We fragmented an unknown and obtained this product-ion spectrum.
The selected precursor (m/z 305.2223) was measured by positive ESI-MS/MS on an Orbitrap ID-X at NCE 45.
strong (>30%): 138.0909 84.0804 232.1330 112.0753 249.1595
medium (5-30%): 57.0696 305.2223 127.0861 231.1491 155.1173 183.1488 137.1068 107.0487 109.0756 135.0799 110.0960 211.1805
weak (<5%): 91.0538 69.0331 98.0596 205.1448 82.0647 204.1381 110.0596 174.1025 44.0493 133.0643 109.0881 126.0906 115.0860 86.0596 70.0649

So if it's [M+H]+, the molecule itself is 305.2223 - 1.0073 = 304.2150 Da.
For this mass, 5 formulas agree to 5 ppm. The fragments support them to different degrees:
C18H28N2O2 -0.2 ppm, 98%
C15H29FN2O3 -3.9 ppm, 63%
C11H25FN8O +4.9 ppm, 70%
The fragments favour C18H28N2O2 (-0.2 ppm; RDBE 6).
Diagnostic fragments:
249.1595 C14H21N2O2+, loss of butene (C4H8)
232.1330 C14H18NO2+, loss of C4H11N
138.0909 C8H12NO+, loss of C10H17NO
127.0861 C6H11N2O+, loss of C12H18O
112.0753 C6H10NO+, loss of C12H19NO
84.0804 C5H10N+, loss of C13H19NO2
57.0696 C4H9+, loss of C14H20N2O2; butyl cation
Substructures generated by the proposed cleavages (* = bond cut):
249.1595 *NC(=O)C1CCN(CCCOc2ccccc2)C1
232.1330 *C(=O)C1CCN(CCCOc2ccccc2)C1
138.0909 *CCCN1CCC(C(*)=O)C1
127.0861 *CN1CCC(C(=O)N*)C1
The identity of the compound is CC(C)(C)NC(=O)C1CCN(CCCOc2ccccc2)C1, formula C18H28N2O2.
